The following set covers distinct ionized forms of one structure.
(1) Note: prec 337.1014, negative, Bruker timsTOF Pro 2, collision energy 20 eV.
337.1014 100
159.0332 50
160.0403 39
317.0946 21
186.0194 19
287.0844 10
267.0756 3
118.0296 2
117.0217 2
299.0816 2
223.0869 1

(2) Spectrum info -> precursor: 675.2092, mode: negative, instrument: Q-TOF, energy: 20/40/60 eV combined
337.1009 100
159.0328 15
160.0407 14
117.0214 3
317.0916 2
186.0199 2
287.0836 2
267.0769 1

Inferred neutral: 338.1087 from 337.1014 as [M-H]-; 338.1082 from 675.2092 as [2M-H]-
Question: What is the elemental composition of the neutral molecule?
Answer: C16H16F2N2O4
Question: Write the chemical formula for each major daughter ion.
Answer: from the [2M-H]- precursor, 337.1009 C16H15F2N2O4-; 160.0407 C9H6NO2-
Question: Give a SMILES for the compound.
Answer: O=C(c1cc(-c2cccc(O)c2)on1)N1CCC(F)(F)C(CO)C1
